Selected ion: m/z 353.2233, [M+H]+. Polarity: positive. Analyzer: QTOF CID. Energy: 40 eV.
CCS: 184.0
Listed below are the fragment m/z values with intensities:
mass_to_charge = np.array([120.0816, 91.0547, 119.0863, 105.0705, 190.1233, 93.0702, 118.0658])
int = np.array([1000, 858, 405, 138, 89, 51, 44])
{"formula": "C22H28N2O2", "groups": "amide, tertiary amine, benzene ring, morpholine", "smiles": "N(Cc1ccccc1CN1CCOCC1)C(=O)C(CC)c1ccccc1", "name": "N-({2-[(morpholin-4-yl)methyl]phenyl}methyl)-2-phenylbutanamide"}
